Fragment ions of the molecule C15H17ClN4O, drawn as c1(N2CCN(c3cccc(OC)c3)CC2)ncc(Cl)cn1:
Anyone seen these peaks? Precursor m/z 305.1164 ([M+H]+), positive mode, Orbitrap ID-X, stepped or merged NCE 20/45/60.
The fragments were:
mz, int, label
107.073, 7, C7H9N+
114.010, 5, 
118.065, 5, C8H8N+
119.073, 14, C8H9N+
129.021, 6, 
135.068, 16, 
148.075, 11, C9H10NO+
150.091, 36, C9H12NO+
156.032, 64, C6H7ClN3+
176.107, 16, C11H14NO+
182.048, 10, C8H9ClN3+
305.116, 100, C15H18ClN4O+
